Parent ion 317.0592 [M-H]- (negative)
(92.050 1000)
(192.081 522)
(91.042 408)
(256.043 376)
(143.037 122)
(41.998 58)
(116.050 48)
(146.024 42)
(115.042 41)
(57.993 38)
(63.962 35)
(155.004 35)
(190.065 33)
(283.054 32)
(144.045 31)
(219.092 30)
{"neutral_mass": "318.0674", "formula": "C15H14N2O4S", "fragments": "256.043 C14H10NO2S-, 92.050 C6H6N-, 91.042 C6H5N-", "class": "Phenylpropanoids and polyketides > Cinnamic acids and derivatives", "groups": "amide, aniline nitrogen, sulfonamide, benzene ring", "smiles": "O=C(C=Cc1cccc(S(=O)(=O)Nc2ccccc2)c1)NO", "name": "Belinostat", "instrument": "Orbitrap ID-X", "collision_energy": "NCE 60"}
